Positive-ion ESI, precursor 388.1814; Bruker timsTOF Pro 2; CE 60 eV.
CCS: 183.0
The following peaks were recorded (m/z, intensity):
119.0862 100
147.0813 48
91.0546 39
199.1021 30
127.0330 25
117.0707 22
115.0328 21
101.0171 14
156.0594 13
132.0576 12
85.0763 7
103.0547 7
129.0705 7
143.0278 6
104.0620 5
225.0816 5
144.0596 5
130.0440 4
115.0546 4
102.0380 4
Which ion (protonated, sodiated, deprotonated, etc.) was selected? [M+H]+
Determine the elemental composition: C19H25N5O2S
Assign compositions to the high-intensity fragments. 147.0813 C10H11O+; 119.0862 C9H11+; 91.0546 C7H7+
Groups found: urea; benzene ring; piperazine
Output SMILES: CCc1nsc(N2CCN(C(=O)NC3CCOc4c(C)cccc43)CC2)n1
